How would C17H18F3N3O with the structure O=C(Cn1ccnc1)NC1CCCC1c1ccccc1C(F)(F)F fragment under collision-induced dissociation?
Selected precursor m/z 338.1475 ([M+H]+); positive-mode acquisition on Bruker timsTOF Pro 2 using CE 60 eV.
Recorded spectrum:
69.045 / 0.12
81.045 / 0.08
109.044 / 0.18
152.062 / 0.08
153.071 / 0.22
159.042 / 1.00
165.052 / 0.09
173.077 / 0.11
